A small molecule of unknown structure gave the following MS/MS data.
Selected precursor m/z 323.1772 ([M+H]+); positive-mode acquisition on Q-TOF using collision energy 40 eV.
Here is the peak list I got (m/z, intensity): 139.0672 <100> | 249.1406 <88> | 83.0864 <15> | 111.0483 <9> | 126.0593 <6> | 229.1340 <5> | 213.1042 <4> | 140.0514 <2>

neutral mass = 322.1693
fragments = 249.1406 C14H18FN2O+; 229.1340 C14H17N2O+; 213.1042 C10H14FN2O2+; 139.0672 C7H8FN2+; 126.0593 C6H7FN2+; 111.0483 C6H6FN+; 83.0864 C6H11+
neutral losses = C3H6O2 (C3H6O2 (methyl acetate or propionic acid)) to 249.1406
formula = C17H23FN2O3
groups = ester, amide, aniline nitrogen, benzene ring, aryl fluoride
smiles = O(CC)C(=O)CNc1ccc(F)c(NC(=O)C2CCCCC2)c1
